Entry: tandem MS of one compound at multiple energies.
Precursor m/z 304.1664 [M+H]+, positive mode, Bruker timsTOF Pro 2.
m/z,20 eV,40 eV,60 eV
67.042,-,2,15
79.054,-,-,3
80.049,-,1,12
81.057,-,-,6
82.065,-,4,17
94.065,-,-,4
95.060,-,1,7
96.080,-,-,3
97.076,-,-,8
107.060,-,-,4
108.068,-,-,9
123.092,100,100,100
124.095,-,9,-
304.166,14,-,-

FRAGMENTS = 123.092 C7H11N2+; 82.065 C5H8N+; 80.049 C5H6N+; 67.042 C4H5N+
FORMULA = C16H21N3O3
SMILES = Cc1n[nH]c(C)c1CCOC(=O)c1noc2c1CCCCC2
